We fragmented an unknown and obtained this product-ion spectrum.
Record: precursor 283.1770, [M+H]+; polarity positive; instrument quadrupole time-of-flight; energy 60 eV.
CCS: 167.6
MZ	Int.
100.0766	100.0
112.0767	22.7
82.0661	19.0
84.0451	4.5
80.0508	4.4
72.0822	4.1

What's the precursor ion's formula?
C13H23N4O3+
Assign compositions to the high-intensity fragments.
112.0767 C6H10NO+, 100.0766 C5H10NO+, 82.0661 C5H8N+
Label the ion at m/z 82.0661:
C5H8N+
m/z 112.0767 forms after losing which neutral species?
C7H13N3O2
Any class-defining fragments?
100.0766 = methylene-morpholinium
Predicted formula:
C13H22N4O3
Unsaturation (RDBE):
5
Putative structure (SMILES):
CC(C)(C)c1nc(CN2CCOC(C)C2C(N)=O)no1
What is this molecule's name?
(2R,3S)-4-[(5-tert-butyl-1,2,4-oxadiazol-3-yl)methyl]-2-methylmorpholine-3-carboxamide
